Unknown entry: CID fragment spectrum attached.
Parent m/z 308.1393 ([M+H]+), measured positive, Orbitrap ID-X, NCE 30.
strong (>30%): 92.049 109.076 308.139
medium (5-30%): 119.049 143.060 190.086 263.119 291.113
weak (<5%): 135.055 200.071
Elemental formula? C18H17N3O2
Which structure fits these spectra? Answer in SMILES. Cc1ccc(-c2cc(CC(=O)NCc3cccnc3)no2)cc1
